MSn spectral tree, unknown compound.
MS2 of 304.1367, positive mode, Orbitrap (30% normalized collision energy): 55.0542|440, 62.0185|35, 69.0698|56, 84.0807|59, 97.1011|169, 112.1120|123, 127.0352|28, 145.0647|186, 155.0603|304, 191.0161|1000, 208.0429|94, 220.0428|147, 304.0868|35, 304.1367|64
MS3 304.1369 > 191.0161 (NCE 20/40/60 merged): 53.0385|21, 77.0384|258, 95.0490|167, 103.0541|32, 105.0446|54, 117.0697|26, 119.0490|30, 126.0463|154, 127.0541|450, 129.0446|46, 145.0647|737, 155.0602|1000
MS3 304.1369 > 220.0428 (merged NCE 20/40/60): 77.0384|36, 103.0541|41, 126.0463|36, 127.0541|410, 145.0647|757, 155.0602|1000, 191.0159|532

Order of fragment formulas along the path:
C17H22NO2S+ -(C7H15N)-> C10H7O2S+
C17H22NO2S+ -(C6H12)-> C11H10NO2S+
Which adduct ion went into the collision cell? [M+H]+. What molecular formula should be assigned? C17H21NO2S. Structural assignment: CCC1CCCCN1S(=O)(=O)c1ccc2ccccc2c1.
